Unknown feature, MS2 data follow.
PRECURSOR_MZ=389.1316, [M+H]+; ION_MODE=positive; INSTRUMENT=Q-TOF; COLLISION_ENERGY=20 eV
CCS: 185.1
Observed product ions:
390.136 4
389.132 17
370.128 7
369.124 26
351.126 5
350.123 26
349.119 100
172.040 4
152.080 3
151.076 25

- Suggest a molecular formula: C20H18F2N2O4
- SMILES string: COc1ccc(CCNC(=O)c2c[nH]c(=O)c3ccccc23)cc1OC(F)F
